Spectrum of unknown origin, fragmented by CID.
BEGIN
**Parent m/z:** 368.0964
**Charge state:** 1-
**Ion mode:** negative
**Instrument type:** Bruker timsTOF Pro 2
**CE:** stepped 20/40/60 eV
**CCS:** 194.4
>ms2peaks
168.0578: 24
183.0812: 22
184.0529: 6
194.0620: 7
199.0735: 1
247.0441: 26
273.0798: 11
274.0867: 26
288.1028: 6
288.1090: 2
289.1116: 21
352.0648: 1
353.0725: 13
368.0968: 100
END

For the [M-H]- case the neutral comes to 368.0964 + 1.0073 = 369.1037 Da.
Elemental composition C20H19NO4S (+0.5 ppm, RDBE 12), picked from 111 formulas within 10 ppm.
Diagnostic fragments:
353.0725 C19H15NO4S-, loss of a methyl radical (CH3)
247.0441 C13H11O3S-, loss of C7H7NO
183.0812 C13H11O-, loss of C7H7NO3S
168.0578 C12H8O-, loss of C8H10NO3S
Product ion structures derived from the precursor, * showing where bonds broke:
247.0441 *S(=O)(=O)c1ccc(-c2ccc(OC)cc2)cc1
183.0812 *c1ccc(-c2ccc(OC)cc2)cc1
168.0578 *Oc1ccc(-c2ccc(*)cc2)cc1
Annotation: COc1ccc(-c2ccc(S(=O)(=O)Nc3ccccc3OC)cc2)cc1, C20H19NO4S
